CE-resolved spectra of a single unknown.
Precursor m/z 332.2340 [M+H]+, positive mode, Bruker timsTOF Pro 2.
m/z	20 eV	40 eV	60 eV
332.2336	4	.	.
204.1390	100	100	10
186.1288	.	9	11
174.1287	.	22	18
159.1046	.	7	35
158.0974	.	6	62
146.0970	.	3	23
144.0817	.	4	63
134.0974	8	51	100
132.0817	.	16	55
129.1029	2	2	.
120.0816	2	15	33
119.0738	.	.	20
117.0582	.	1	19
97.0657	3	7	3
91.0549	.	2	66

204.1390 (C13H18NO+) rules the low-energy spectrum, and 134.0974 (C9H12N+) rules the high-energy one.
1. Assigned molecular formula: C19H29N3O2
2. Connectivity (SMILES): CC(Nc1ccccc1CN1CCCC(C(N)=O)C1)C1CCOC1
